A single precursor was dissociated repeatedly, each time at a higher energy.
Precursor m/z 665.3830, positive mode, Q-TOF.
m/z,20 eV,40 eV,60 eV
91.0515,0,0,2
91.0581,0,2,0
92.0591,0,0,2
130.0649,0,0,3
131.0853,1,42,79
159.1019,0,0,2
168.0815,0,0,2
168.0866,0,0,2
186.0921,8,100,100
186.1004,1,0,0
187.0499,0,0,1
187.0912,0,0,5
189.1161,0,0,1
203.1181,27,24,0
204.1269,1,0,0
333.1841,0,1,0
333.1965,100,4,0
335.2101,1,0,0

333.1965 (C22H25N2O+) is most intense at low collision energy but is overtaken by 186.0921 (C12H12NO+) at high collision energy.
{"adduct": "[2M+H]+", "formula": "C22H24N2O", "smiles": "O=C(CCCc1c[nH]c2ccccc12)NC1CCCc2ccccc21"}
